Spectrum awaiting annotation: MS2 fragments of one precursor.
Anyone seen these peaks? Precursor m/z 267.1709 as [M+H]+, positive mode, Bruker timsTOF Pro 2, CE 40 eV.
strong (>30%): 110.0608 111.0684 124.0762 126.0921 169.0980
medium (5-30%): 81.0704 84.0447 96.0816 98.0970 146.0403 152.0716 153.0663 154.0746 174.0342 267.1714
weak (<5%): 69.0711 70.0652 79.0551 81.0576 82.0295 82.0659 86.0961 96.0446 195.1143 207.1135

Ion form [M+H]+; neutral M computed as 267.1709 - 1.0073 = 266.1636.
There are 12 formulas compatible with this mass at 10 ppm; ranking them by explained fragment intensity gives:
C14H22N2O3 +2.2 ppm, 96%
C7H22N8OS -0.4 ppm, 81%
C7H19FN8O2 +8.0 ppm, 76%
Assigned: C14H22N2O3; ppm error +2.2; rings + double bonds 5.
Observed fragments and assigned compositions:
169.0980 C8H13N2O2+, loss of C6H10O
126.0921 C7H12NO+, loss of C7H11NO2
124.0762 C7H10NO+, loss of C7H13NO2
111.0684 C6H9NO+, loss of C8H14NO2
110.0608 C6H8NO+, loss of C8H15NO2
Cleaved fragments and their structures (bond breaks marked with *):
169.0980 *NC(=O)c1oc(C(C)C)nc1C
126.0921 *c1oc(C(C)C)nc1C
124.0762 *c1oc(C(C)C)nc1C
Identified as CCC1OCCC1NC(=O)c1oc(C(C)C)nc1C (molecular formula C14H22N2O3).
Other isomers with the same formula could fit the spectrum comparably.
